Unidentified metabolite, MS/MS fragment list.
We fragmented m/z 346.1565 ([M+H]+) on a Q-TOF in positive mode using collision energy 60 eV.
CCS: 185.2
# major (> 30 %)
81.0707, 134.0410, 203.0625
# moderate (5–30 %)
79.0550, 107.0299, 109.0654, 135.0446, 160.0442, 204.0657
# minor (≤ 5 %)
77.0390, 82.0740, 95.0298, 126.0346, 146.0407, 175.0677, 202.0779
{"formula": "C18H20FN3O3", "groups": "carboxylic acid; amide; benzene ring; pyrazole; aryl fluoride", "smiles": "Fc1ccc(-c2cc(C(=O)NC3CCCCC3C(=O)O)nn2C)cc1", "name": "rac-(1R,2S)-2-[5-(4-fluorophenyl)-1-methyl-1H-pyrazole-3-amido]cyclohexane-1-carboxylic acid"}
